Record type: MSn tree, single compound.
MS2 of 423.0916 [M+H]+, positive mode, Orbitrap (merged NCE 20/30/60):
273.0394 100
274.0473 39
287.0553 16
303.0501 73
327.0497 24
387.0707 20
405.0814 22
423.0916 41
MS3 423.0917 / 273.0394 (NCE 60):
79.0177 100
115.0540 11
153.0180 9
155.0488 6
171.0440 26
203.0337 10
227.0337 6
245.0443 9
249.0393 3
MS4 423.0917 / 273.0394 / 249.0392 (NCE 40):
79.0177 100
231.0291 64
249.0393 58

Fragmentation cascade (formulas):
C19H19O11+, minus C5H10O5 gives C14H9O6+, minus C2 gives C12H9O6+
Empirical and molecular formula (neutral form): C19H18O11. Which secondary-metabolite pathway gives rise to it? Shikimates and Phenylpropanoids; Xanthones; Plant xanthones. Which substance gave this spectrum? Isomangiferin. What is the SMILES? O=c1c2cc(O)c(O)cc2oc2c(C3OC(CO)C(O)C(O)C3O)c(O)cc(O)c12. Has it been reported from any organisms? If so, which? Iris domestica, Mangifera indica, Hypericum sikokumontanum and 51 more.
